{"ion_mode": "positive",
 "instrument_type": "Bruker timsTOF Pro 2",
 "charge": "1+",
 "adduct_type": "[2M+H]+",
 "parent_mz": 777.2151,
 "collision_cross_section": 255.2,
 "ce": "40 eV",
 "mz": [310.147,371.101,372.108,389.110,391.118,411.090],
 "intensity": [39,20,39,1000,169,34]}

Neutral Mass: 388.1035
Formula: C20H15F3N2O3
